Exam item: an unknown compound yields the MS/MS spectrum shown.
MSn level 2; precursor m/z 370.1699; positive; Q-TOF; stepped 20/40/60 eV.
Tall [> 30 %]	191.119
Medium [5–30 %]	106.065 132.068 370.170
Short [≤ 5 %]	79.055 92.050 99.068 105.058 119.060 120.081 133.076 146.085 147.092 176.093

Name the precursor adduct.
[M+H]+
Neutral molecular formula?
C19H23N5OS
Proposed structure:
Cc1nc(NCc2ccc(N3CCOC(C)C3)nc2)c2c(C)csc2n1
